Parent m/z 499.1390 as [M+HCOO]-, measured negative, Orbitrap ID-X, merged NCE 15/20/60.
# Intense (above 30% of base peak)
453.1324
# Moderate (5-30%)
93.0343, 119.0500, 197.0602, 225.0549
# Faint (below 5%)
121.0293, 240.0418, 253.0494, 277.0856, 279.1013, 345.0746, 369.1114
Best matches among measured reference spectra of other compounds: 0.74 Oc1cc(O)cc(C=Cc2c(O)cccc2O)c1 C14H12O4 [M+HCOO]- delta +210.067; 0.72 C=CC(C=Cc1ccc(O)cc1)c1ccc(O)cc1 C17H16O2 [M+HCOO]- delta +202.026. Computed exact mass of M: 454.1416. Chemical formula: C28H22O6. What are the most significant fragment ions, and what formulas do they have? 453.1324 C28H21O6-; 225.0549 C14H9O3-; 93.0343 C6H5O-. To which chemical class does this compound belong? 2-arylbenzofuran flavonoids. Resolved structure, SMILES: Oc1ccc(C=Cc2cc(O)cc3c2C(c2cc(O)cc(O)c2)C(c2ccc(O)cc2)O3)cc1. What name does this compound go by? Epsilon-viniferin. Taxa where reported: Vitis vinifera, Gnetum parvifolium, Vitis heyneana, Gnetum latifolium and 39 more.
